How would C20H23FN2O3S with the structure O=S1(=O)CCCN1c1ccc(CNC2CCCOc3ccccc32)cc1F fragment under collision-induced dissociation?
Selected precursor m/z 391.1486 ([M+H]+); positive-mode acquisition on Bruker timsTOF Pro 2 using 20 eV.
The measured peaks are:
intense, > 30 % at m/z 147.0817	228.0494.
faint, ≤ 5 % at m/z 91.0551	245.0766.
Collision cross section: 193.9
